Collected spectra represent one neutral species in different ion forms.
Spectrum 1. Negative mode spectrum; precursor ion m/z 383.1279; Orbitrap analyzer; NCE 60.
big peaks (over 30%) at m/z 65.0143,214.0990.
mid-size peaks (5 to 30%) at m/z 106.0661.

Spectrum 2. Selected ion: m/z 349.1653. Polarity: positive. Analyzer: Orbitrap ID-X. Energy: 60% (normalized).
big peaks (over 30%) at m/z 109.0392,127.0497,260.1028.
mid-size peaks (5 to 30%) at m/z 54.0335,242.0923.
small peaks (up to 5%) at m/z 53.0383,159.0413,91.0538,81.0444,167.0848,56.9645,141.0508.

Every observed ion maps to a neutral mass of 348.1585 from 383.1279 as [M+Cl]-; 348.1580 from 349.1653 as [M+H]+.
Molecular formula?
C20H20N4O2
What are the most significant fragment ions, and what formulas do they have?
from the [M+H]+ precursor, 242.0923 C13H12N3O2+; 109.0392 C5H5N2O+
Which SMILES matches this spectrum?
Cc1ccccc1NC(=O)c1cc(C(=O)Nc2ccccc2C)n(C)n1
